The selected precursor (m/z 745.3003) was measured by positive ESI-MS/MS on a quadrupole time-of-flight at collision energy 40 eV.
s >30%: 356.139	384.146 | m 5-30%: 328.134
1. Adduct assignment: [2M+Na]+
2. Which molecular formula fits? C17H20FN5O3
3. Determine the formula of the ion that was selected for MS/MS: C34H40F2N10NaO6+
